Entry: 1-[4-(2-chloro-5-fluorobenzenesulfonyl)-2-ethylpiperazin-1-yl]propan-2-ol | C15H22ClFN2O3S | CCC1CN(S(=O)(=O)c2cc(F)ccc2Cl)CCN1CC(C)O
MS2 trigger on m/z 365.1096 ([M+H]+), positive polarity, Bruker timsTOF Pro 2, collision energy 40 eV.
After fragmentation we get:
84.0817|70 [C5H10N+]
98.0842|95 [C5H10N2+]
98.0970|52 [C6H12N+]
99.0922|112 [C5H11N2+]
125.1081|292 [C7H13N2+]
127.1236|999 [C7H15N2+]
143.1186|164 [C7H15N2O+]
192.9529|70 [C6H3ClFO2S+]
235.9949|53 [C8H8ClFNO2S+]
293.0532|52 [C11H15ClFN2O2S+]
347.1008|70 [C15H21ClFN2O2S+]
365.1110|44 [C15H23ClFN2O3S+]
